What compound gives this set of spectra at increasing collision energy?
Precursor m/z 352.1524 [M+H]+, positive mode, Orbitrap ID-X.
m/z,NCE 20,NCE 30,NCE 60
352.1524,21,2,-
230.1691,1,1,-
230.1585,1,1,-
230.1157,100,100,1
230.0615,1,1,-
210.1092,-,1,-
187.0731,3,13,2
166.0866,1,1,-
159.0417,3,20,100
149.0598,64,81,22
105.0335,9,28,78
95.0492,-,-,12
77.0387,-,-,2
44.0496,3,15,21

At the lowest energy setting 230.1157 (C12H15F3N+) is the base peak; at the highest, 159.0417 (C8H6F3+) is.
- What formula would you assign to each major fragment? 230.1157 C12H15F3N+, 187.0731 C10H10F3+, 159.0417 C8H6F3+, 149.0598 C9H9O2+, 105.0335 C7H5O+, 95.0492 C6H7O+, 44.0496 C2H6N+
- Predicted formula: C19H20F3NO2
- So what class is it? Benzene and substituted derivatives / Benzoic acids and derivatives
- SMILES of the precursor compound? c1c(CC(C)NCCOC(=O)c2ccccc2)cccc1C(F)(F)F
- So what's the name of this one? benfluorex
